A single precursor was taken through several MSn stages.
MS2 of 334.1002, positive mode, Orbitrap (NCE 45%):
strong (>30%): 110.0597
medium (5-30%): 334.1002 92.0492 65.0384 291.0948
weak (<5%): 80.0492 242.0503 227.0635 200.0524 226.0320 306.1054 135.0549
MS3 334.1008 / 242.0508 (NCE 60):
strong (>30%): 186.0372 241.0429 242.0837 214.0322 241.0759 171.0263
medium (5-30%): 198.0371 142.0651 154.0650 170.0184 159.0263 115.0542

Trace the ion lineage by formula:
C19H16N3OS+, minus C6H6N gives C13H10N2OS+
ADDUCT: [M+H]+
FORMULA: C19H15N3OS
NAME: 7-(4-METHYLPHENYL)-3-[(PYRIDIN-2-YL)METHYL]-3H,4H-THIENO[3,2-D]PYRIMIDIN-4-ONE
SMILES: Cc1ccc(-c2csc3c(=O)n(Cc4ccccn4)cnc23)cc1
